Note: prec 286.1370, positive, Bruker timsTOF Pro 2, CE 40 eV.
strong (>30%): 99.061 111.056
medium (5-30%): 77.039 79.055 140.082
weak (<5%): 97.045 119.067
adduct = [M+H]+
formula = C13H17F2N3O2
fragments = 140.082 C6H10N3O+, 111.056 C5H7N2O+, 99.061 C6H8F+, 79.055 C6H7+, 77.039 C6H5+
groups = amide
smiles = O=C(C1CCCC(F)(F)C1)N1CC(c2nc(C)no2)C1
